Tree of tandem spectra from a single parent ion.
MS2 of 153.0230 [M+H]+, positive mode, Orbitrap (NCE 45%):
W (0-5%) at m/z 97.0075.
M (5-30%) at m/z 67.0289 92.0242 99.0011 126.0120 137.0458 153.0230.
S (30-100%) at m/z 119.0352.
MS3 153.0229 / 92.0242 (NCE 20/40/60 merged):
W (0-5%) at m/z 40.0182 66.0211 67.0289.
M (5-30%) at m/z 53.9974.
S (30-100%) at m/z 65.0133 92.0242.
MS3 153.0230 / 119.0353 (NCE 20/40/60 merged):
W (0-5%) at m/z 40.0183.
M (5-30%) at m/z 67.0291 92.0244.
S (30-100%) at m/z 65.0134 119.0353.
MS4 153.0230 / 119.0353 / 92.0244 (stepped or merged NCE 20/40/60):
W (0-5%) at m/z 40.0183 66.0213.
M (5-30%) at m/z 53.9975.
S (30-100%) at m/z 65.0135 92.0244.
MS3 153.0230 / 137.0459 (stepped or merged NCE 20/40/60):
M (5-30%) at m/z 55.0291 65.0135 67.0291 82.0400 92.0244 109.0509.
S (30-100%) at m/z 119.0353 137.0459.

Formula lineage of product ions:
C5H5N4S+, minus CH3NS gives C4H2N3+
C5H5N4S+, minus H2S gives C5H3N4+, minus CHN gives C4H2N3+
FORMULA	C5H4N4S
CLASS	Imidazopyrimidines / Purines and purine derivatives
SMILES	Sc1ncnc2nc[nH]c12
NAME	mercaptopurine
